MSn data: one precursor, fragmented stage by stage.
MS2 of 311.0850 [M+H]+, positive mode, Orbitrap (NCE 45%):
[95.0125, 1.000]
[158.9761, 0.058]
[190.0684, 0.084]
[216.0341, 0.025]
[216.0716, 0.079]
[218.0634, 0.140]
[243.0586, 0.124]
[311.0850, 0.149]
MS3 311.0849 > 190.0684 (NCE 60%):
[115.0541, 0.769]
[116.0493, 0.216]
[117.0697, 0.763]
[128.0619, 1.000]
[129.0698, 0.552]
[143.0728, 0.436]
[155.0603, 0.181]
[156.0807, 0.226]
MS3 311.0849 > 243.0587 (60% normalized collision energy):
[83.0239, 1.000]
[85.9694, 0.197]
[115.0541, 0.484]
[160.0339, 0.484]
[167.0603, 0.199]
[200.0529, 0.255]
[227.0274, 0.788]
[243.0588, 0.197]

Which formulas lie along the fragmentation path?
C17H15N2O2S+ -(C4H4O)-> C13H11N2OS+
1. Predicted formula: C17H14N2O2S
2. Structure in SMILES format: Cn1c2c(sc1=NC(=O)c1ccco1)CCc1ccccc1-2
